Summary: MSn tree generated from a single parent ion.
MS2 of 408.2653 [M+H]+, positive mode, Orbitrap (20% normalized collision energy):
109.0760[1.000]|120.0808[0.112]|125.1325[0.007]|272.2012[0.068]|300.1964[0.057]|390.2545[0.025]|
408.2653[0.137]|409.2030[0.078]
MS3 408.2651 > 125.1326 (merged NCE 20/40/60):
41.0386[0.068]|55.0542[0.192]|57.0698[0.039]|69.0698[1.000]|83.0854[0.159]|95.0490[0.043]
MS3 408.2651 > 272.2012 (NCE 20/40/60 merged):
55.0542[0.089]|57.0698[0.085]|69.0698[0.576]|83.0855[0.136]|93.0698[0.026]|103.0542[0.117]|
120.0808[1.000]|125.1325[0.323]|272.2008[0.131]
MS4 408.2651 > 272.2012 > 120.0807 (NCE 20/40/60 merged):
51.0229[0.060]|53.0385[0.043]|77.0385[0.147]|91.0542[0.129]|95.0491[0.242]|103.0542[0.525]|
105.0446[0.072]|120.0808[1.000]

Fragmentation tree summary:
C25H34N3O2+ -(C16H17N3O2)-> C9H17+
C25H34N3O2+ -(C7H8N2O)-> C18H26NO+ -(C10H16O)-> C8H10N+
Question: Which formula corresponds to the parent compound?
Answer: C25H33N3O2
Question: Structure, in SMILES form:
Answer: CC(C)C1CCC(C(=O)NC(Cc2ccccc2)C(=O)NCc2ccccn2)CC1
